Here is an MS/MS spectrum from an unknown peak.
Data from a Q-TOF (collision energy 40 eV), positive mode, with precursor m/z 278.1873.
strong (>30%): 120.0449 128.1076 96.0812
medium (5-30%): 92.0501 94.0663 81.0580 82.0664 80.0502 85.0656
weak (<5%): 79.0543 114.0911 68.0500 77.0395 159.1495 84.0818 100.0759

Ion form [M+H]+; neutral M computed as 278.1873 - 1.0073 = 277.1800.
Accurate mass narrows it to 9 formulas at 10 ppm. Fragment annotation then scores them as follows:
C12H24FN3O3 -0.5 ppm, 61%
C15H23N3O2 +3.6 ppm, 93%
C8H20FN9O +9.2 ppm, 64%
Formula C15H23N3O2 matches the most product ion signal (+3.6 ppm, 6 rings plus double bonds).
Going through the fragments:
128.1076 C7H14NO+, loss of C8H10N2O
120.0449 C7H6NO+, loss of C8H18N2O
96.0812 C6H10N+, loss of C9H14N2O2
94.0663 C6H8N+, loss of C9H16N2O2
92.0501 C6H6N+, loss of C9H18N2O2
85.0656 C5H9O+, loss of C10H15N3O
82.0664 C5H8N+, loss of C10H16N2O2
81.0580 C5H7N+, loss of C10H17N2O2
80.0502 C5H6N+, loss of C10H18N2O2
The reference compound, COC1CC(CN(C)C(=O)Cc2cccnc2)N(C)C1, has the formula C15H23N3O2.
